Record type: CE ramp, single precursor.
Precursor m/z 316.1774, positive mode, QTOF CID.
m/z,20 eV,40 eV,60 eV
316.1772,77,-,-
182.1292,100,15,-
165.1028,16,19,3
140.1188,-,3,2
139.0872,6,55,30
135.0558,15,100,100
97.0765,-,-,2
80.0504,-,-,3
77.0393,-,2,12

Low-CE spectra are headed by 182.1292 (C9H16N3O+); high-CE spectra are headed by 135.0558 (C7H7N2O+).
ADDUCT: [M+H]+
FORMULA: C16H21N5O2
SMILES: C1CCc2[nH]nc(C(=O)N3CCCC(c4nnc(C)o4)C3C)c21
